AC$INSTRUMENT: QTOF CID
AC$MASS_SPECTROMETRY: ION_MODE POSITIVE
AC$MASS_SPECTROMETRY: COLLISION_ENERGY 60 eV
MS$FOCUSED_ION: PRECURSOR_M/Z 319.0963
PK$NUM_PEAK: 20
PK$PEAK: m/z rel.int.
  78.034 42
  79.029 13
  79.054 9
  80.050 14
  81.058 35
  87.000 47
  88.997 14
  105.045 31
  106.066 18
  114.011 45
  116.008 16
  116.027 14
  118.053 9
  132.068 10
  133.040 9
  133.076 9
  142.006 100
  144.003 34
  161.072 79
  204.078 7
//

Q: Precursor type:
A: [M+H]+
Q: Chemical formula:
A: C15H15ClN4O2
Q: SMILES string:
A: Cn1cc(Cl)cc1C(=O)Nc1ccc(N2CCCC2=O)cn1
